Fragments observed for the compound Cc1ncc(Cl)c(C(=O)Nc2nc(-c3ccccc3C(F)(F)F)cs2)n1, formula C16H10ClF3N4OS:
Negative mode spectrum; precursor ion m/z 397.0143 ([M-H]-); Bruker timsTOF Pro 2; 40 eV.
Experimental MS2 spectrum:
200.9994	100
397.0114	13
195.0078	11
269.0004	7
127.0065	4
CCS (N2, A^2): 189.2
